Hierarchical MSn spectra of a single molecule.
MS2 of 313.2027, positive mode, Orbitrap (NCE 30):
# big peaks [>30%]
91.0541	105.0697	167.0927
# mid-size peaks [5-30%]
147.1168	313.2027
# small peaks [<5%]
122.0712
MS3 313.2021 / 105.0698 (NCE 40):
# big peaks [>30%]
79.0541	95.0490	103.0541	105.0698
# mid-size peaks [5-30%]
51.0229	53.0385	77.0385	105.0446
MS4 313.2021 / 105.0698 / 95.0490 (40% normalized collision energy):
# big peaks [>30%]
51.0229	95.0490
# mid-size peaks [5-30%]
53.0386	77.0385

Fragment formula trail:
C18H25N4O+, minus C10H16N4O gives C8H9+
Question: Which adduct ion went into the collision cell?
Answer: [M+H]+
Question: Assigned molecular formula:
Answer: C18H24N4O
Question: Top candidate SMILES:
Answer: CC(C)CC(NC(=O)C1CCn2ncnc2C1)c1ccccc1
